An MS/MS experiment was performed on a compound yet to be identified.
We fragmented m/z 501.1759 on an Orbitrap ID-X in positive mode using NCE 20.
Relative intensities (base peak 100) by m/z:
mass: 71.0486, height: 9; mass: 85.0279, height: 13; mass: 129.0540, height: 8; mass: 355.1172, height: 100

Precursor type [M+H]+; M(neutral) = 501.1759 - 1.0073 = 500.1686 Da.
Tolerance 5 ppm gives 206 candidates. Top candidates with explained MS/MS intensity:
C21H25N8O5P +0.1 ppm, 100%
C22H25ClN8O4 -0.2 ppm, 100%
C19H28N6O8S -0.6 ppm, 100%
C26H28O10 +0.8 ppm, 100%
Fragment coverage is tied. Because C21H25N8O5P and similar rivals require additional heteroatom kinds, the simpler C26H28O10 is chosen (+0.8 ppm; RDBE 13).
Fragments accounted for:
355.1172 C20H19O6+, loss of an anhydro-deoxyhexose (C6H10O4)
129.0540 C6H9O3+, loss of C20H20O7
85.0279 C4H5O2+, loss of C22H24O8
71.0486 C4H7O+, loss of C22H22O9
Putative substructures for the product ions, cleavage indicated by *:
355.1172 *Oc1c(-c2ccc(O)cc2)oc2c(CC=C(C)C)c(O)cc(O)c2c1=O
85.0279 *C(C)C(O)C(*)O
Metabolite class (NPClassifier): Shikimates and Phenylpropanoids > Flavonoids
Most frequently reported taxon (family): Berberidaceae
The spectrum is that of Baohuoside II, C26H28O10, SMILES CC(C)=CCc1c(O)cc(O)c2c(=O)c(OC3OC(C)C(O)C(O)C3O)c(-c3ccc(O)cc3)oc12.
Be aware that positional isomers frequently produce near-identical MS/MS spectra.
